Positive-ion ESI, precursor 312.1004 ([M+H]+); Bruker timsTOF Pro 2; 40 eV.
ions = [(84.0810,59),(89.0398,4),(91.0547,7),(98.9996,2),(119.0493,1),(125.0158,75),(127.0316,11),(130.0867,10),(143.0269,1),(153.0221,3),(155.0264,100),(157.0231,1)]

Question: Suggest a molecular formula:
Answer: C15H18ClNO4
Question: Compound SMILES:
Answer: c1cc(OC)c(CC(=O)NC2(C(=O)O)CCCC2)cc1Cl
Question: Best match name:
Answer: 1-[2-(5-chloro-2-methoxyphenyl)acetamido]cyclopentane-1-carboxylic acid
